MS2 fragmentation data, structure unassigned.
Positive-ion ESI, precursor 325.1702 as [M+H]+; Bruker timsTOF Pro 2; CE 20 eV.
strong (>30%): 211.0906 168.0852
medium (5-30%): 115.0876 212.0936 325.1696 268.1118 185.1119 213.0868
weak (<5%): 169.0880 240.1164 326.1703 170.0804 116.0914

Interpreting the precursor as [M+H]+ gives M = 325.1702 - 1.0073, i.e. 324.1629 Da.
Candidates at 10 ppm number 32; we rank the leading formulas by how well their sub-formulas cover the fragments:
C15H24N4O2S +2.9 ppm, 88%
C12H22F2N4O4 +6.2 ppm, 88%
C14H23F3N2O3 -9.7 ppm, 88%
C17H22F2N2O2 -6.2 ppm, 82%
Coverage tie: C15H24N4O2S and C12H22F2N4O4. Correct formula C15H24N4O2S, mass error +2.9 ppm, RDBE 6.
The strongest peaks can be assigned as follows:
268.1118 C12H18N3O2S+, loss of C3H7N
211.0906 C10H15N2OS+, loss of C5H10N2O
185.1119 C9H17N2S+, loss of C6H8N2O2
168.0852 C9H14NS+, loss of C6H11N3O2
115.0876 C5H11N2O+, loss of C10H14N2OS
Bond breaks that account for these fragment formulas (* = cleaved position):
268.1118 *C(=O)CNC(=O)NC(C)c1nc(C(C)(C)C)cs1
211.0906 *C(=O)NC(C)c1nc(C(C)(C)C)cs1
185.1119 *NC(C)c1nc(C(C)(C)C)cs1
168.0852 *C(C)c1nc(C(C)(C)C)cs1
The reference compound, C1(NC(=O)CNC(=O)NC(C)c2nc(C(C)(C)C)cs2)CC1, has the formula C15H24N4O2S.
